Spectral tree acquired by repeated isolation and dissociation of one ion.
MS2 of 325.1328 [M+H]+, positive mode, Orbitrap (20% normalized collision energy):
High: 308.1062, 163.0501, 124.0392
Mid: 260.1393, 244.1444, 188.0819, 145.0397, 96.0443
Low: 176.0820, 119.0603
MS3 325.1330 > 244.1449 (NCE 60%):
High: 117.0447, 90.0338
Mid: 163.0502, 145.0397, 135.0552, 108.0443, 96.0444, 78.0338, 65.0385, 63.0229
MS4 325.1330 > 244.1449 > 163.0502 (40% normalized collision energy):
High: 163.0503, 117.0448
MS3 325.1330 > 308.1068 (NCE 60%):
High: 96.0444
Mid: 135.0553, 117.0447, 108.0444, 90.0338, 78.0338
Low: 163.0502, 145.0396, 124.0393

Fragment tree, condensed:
C14H21N4O3S+ -(H3NO2S)-> C14H18N3O+
C14H21N4O3S+ -(H3N)-> C14H18N3O3S+
{"formula": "C14H20N4O3S", "smiles": "NS(=O)(=O)c1nc(C(=O)N(C)CCC(C)C)n2ccccc12"}
